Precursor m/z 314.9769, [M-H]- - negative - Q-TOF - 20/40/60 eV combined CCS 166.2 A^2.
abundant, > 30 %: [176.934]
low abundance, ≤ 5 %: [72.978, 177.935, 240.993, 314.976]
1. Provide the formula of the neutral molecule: C12H10Cl2N2O2S
2. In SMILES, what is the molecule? Cc1cc(NC(=O)CSc2c(Cl)cccc2Cl)on1
